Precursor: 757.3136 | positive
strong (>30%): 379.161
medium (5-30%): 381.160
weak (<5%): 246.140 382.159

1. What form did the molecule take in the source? [2M+H]+
2. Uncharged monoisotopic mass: 378.1526
3. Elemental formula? C18H23FN4O2S
4. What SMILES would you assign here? O=S(=O)(Cc1ccccc1F)N1CCCC1c1nnc2n1CCCCC2
5. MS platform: Bruker timsTOF Pro 2
6. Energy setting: 40 eV
7. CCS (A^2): 260.8
